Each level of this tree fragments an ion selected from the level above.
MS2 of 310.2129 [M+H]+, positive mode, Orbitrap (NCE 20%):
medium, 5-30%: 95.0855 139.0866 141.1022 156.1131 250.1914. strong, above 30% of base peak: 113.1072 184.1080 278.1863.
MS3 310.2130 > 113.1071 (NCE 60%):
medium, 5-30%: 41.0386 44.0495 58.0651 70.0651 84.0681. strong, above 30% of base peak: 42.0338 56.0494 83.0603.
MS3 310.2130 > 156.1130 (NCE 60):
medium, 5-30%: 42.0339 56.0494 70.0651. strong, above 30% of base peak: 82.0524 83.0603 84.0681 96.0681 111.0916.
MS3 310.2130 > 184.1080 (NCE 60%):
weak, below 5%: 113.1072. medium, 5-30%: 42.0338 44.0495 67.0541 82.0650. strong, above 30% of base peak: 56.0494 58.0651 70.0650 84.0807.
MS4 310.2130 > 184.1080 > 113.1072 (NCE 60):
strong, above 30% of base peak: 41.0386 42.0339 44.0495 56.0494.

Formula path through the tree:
C16H28N3O3+ -(C10H15NO3)-> C6H13N2+
C16H28N3O3+ -(C9H14O2)-> C7H14N3O+
C16H28N3O3+ -(C8H14O)-> C8H14N3O2+ -(C2HNO2)-> C6H13N2+
FORMULA	C16H27N3O3
SMILES	COC1(CNC(=O)N2CCN(C3CC3)C(=O)C2)CCCCC1
